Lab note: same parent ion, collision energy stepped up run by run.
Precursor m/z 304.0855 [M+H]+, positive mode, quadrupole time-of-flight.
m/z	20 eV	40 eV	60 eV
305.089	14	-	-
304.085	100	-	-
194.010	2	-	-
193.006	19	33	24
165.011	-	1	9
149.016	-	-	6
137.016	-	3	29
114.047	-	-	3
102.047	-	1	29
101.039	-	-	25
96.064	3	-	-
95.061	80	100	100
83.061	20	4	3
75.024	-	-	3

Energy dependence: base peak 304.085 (C15H15ClN3O2+) at low CE -> 95.061 (C5H7N2+) at high CE.
Fragments	193.006 C10H6ClO2+, 137.016 C8H6Cl+, 102.047 C8H6+, 101.039 C8H5+, 95.061 C5H7N2+, 83.061 C4H7N2+
Formula	C15H14ClN3O2
Smiles	Cc1c(C(=O)NCc2cnn(C)c2)oc2ccc(Cl)cc12
Name	5-chloro-3-methyl-N-[(1-methyl-1H-pyrazol-4-yl)methyl]-1-benzofuran-2-carboxamide
